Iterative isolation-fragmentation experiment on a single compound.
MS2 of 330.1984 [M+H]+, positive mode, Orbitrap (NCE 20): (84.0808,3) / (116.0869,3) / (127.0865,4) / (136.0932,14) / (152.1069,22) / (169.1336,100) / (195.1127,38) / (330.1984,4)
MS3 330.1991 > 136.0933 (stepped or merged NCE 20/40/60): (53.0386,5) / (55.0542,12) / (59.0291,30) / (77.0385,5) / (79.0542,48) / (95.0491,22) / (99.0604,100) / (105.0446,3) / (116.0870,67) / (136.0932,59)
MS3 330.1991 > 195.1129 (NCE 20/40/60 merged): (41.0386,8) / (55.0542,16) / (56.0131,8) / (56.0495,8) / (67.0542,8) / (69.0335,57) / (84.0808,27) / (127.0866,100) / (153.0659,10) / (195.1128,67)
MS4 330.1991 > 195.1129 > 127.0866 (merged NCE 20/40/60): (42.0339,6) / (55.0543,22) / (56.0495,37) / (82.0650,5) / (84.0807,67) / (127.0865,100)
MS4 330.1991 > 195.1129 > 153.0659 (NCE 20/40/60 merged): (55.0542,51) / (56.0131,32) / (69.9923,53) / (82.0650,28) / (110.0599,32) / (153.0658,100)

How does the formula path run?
C16H26F2N3O2+ -(C10H14N2O2)-> C6H12F2N+
C16H26F2N3O2+ -(C6H11F2N)-> C10H15N2O2+ -(C4H4O)-> C6H11N2O+
C16H26F2N3O2+ -(C6H11F2N)-> C10H15N2O2+ -(C3H6)-> C7H9N2O2+
{"formula": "C16H25F2N3O2", "smiles": "O=C(NC1CCN(C(=O)C2CC2)CC1)NC1CCC(F)(F)CC1"}
